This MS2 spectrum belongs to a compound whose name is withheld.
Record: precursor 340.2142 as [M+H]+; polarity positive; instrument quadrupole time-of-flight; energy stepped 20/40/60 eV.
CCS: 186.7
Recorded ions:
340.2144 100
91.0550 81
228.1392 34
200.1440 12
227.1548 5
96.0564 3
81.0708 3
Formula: C19H25N5O
Groups: amide; tertiary amine; benzene ring; pyrrolidine
Name: (3aS,6aS)-2-benzyl-N-[1-(1H-1,2,4-triazol-3-yl)ethyl]-octahydrocyclopenta[c]pyrrole-3a-carboxamide
Smiles: c1cccc(CN2CC3CCCC3(C(=O)NC(C)c3nc[nH]n3)C2)c1
